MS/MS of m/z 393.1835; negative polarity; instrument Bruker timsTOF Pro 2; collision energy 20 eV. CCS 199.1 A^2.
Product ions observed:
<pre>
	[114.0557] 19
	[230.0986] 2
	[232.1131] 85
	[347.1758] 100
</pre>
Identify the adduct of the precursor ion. [M+HCOO]-. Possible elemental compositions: C14H28F4N2OS (-1.6 ppm), C22H24N2O2 (+4.4 ppm), C14H23F3N6O (-9.3 ppm); 38 CHNOPSFCl formulas within 10 ppm. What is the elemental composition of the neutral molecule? C22H24N2O2. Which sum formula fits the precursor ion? C23H25N2O4-. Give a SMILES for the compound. c1cccc(-c2c(CC(=O)NC(C)(C)CO)c(C)nc3ccccc23)c1.
